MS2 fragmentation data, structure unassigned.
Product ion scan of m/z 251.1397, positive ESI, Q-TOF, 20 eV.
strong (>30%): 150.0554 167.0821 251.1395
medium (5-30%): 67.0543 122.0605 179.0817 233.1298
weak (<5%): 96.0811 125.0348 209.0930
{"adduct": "[M+H]+", "formula": "C13H18N2O3", "smiles": "O=C(NC1CC(CO)C1)c1onc2c1CCCC2"}
